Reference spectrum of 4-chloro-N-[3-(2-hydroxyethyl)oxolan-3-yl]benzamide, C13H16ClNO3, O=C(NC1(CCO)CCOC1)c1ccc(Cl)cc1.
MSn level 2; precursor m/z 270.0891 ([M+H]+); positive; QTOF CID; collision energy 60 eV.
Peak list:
74.0159, 6
75.0235, 19
77.0395, 6
84.9838, 2
111.0001, 100
138.0115, 3
